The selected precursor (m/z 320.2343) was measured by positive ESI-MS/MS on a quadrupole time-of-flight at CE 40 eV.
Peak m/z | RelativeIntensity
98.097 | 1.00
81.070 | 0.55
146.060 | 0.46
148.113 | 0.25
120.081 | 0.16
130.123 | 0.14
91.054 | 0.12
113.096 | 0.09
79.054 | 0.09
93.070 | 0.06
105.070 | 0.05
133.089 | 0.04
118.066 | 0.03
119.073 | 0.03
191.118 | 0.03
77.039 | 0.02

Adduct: [M+H]+
Formula: C18H29N3O2
Fragments: 148.113 C10H14N+, 146.060 C9H8NO+, 120.081 C8H10N+, 98.097 C6H12N+, 81.070 C6H9+
Diagnostic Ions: 91.054 = benzyl/tropylium
Smiles: COC1CCCCC1NC(=O)NCc1ccc(CN(C)C)cc1
Name: 1-({4-[(dimethylamino)methyl]phenyl}methyl)-3-(2-methoxycyclohexyl)urea
